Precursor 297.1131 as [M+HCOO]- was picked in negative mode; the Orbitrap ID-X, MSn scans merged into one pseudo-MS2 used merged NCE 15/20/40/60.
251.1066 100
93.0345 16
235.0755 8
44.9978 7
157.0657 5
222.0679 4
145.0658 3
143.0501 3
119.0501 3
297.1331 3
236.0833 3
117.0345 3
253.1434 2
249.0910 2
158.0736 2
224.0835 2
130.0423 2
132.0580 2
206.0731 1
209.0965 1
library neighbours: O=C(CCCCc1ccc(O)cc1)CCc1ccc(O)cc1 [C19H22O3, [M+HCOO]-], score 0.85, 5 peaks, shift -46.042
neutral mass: 252.1150
candidate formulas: C17H16O2 (-0.5 ppm), C9H20N2O4S (+2.1 ppm), C12H17ClN4 (+2.9 ppm), C12H19F3S (-4.2 ppm); 10 CHNOPSFCl formulas within 5 ppm
formula: C17H16O2
class: Lignans, neolignans and related compounds
smiles: C=CC(C=Cc1ccc(O)cc1)c1ccc(O)cc1
name: (-)-nyasol
reported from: Anemarrhena asphodeloides, Hypoxis angustifolia, Drimiopsis burkei, Asparagus cochinchinensis and 4 more
